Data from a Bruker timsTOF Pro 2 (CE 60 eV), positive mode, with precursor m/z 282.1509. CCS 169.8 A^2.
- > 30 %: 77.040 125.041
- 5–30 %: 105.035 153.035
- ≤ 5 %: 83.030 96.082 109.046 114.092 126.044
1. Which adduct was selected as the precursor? [M+H]+
2. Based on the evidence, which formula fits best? C15H20FNO3
3. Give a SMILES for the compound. COCC1CCCN(Cc2ccc(C(=O)O)c(F)c2)C1
